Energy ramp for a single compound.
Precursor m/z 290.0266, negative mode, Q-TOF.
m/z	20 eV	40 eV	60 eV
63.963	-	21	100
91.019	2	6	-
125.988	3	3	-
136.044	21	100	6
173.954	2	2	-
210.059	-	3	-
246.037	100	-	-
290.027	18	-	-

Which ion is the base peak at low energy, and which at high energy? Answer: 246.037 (C10H13ClNO2S-) and 63.963 (O2S-), respectively.
ADDUCT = [M-H]-
FRAGMENTS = 246.037 C10H13ClNO2S-; 136.044 C4H10NO2S-; 63.963 O2S-
FORMULA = C11H14ClNO4S
SMILES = CC(C)(C)NS(=O)(=O)c1cc(C(=O)O)ccc1Cl
